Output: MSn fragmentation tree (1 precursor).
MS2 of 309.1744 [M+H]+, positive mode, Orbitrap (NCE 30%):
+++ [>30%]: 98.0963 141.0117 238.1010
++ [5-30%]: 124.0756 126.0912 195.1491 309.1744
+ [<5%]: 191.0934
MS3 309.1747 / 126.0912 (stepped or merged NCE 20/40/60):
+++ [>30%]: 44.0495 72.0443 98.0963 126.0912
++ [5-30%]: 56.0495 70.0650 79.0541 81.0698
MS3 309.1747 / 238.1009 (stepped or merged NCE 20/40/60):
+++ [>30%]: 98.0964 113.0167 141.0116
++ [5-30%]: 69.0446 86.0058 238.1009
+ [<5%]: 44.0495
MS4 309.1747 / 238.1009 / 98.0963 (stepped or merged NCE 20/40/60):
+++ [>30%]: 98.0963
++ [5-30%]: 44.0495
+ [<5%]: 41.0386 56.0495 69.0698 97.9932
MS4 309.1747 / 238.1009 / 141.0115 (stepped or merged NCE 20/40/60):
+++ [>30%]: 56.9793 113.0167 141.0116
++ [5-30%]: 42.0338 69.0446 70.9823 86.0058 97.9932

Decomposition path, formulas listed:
C15H25N4OS+, minus C8H13N3S gives C7H12NO+
C15H25N4OS+, minus C4H9N gives C11H16N3OS+, minus C5H4N2OS gives C6H12N+
C15H25N4OS+, minus C4H9N gives C11H16N3OS+, minus C6H11N gives C5H5N2OS+
{"formula": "C15H24N4OS", "smiles": "s1c(C(=O)N2CCCC(N3CCCC3)CC2)cnc1NC"}
